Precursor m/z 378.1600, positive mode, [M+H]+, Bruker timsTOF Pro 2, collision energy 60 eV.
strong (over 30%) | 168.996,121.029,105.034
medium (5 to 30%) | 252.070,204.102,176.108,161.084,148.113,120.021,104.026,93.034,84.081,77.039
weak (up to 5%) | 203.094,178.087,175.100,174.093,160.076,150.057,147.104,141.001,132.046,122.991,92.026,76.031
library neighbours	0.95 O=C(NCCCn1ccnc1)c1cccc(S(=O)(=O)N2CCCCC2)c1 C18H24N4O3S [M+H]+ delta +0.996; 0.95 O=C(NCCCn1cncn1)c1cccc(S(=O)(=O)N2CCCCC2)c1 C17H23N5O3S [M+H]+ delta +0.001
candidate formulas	C17H23N5O3S (+1.5 ppm), C14H27N5O3S2 (-7.4 ppm), C14H24F5N3OS (-8.8 ppm); 93 CHNOPSFCl formulas within 10 ppm
formula	C17H23N5O3S
precursor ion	C17H24N5O3S+
rdbe	9
smiles	O=C(NCCCn1ccnn1)c1cccc(S(=O)(=O)N2CCCCC2)c1
